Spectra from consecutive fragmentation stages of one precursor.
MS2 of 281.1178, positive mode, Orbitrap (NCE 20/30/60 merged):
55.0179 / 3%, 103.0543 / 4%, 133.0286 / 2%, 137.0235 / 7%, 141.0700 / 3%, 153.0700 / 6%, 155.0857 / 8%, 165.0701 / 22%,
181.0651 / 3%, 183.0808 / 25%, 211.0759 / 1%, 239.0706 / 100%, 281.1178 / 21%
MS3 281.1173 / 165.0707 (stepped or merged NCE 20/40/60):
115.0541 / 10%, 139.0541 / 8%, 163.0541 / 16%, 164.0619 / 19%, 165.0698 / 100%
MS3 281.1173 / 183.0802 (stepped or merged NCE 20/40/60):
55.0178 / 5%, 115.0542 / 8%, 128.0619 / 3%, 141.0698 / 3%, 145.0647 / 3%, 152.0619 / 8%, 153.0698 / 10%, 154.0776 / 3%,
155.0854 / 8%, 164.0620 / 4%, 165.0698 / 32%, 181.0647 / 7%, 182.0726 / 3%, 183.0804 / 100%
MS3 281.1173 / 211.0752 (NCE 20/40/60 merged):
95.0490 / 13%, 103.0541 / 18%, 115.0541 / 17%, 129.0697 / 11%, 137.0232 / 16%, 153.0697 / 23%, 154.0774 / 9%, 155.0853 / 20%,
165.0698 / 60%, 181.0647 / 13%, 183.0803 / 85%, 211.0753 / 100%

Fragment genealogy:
C18H17O3+, minus C4H6O gives C14H11O2+
Anyone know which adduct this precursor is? [M+H]+. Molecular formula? C18H16O3. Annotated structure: CC(C)Oc1ccc2c(=O)c(-c3ccccc3)coc2c1. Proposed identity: ipriflavone.
